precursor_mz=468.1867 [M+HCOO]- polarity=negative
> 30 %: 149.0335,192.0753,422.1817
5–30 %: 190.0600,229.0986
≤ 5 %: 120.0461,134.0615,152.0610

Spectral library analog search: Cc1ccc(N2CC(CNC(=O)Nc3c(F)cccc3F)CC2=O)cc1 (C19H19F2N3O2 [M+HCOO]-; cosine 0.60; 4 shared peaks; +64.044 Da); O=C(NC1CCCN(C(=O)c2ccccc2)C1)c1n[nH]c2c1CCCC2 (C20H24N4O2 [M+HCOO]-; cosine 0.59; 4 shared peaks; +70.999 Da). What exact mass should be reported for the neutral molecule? 423.1882. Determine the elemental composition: C20H24F3N5O2. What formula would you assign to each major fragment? 422.1817 C20H23F3N5O2-, 229.0986 C13H13N2O2-, 192.0753 C7H9F3N3-, 190.0600 C7H7F3N3-, 149.0335 C5H4F3N2-. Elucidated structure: CN(Cc1cn(C)nc1C(F)(F)F)C(=O)NC1CCCN(C(=O)c2ccccc2)C1. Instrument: Bruker timsTOF Pro 2. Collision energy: 40 eV. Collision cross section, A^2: 203.6.
